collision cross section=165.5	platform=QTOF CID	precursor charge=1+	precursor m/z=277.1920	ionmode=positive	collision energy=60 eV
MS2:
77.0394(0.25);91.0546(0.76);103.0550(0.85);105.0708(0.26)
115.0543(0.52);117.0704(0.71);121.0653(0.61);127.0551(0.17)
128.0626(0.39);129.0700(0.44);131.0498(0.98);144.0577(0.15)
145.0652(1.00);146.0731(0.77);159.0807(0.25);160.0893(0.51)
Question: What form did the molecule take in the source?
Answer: [M+H]+
Question: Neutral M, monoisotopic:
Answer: 276.1838
Question: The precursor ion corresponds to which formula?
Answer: C16H25N2O2+
Question: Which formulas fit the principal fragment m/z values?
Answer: 146.0731 C10H10O+; 145.0652 C10H9O+; 131.0498 C9H7O+; 103.0550 C8H7+; 91.0546 C7H7+
Question: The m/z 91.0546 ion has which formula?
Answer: C7H7+
Question: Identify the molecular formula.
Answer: C16H24N2O2
Question: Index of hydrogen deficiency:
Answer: 6
Question: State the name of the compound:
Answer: 2-(dimethylamino)-N-[(6-methoxy-1,2,3,4-tetrahydronaphthalen-1-yl)methyl]acetamide
Question: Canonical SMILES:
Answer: COc1ccc2c(c1)CCCC2CNC(=O)CN(C)C
